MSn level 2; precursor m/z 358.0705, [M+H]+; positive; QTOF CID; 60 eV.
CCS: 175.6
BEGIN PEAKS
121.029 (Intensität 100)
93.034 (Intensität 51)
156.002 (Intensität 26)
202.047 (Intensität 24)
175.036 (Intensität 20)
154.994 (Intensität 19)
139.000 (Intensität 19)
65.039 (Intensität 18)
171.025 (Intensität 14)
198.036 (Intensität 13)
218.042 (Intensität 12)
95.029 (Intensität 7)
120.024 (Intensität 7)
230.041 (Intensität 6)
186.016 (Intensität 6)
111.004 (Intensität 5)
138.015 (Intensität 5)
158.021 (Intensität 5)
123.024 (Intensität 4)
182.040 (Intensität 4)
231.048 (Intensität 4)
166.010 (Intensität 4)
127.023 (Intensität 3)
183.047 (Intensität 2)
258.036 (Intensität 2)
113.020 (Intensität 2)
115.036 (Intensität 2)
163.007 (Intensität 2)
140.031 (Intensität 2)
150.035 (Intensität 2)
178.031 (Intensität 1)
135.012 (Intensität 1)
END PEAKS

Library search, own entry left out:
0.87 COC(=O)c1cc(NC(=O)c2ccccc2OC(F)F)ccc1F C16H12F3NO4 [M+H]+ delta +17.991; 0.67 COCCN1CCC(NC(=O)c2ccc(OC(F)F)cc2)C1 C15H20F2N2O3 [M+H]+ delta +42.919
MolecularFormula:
C16H11F4NO4
Looking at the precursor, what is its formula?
C16H12F4NO4+
What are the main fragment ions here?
156.002 C7H2F2O2+, 121.029 C7H5O2+, 93.034 C6H5O+
Q: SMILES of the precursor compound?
COC(=O)c1cc(NC(=O)c2ccccc2OC(F)F)c(F)cc1F
